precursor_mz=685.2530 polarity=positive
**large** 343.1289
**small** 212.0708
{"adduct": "[2M+H]+", "neutral_mass": "342.1216", "formula": "C18H18N2O5", "fragments": "343.1289 C18H19N2O5+; 212.0708 C13H10NO2+", "smiles": "COc1ccc(-c2cncc(C(=O)N3CCOC(C(=O)O)C3)c2)cc1", "instrument": "Bruker timsTOF Pro 2", "collision_energy": "stepped 20/40/60 eV", "ccs": "262.9"}
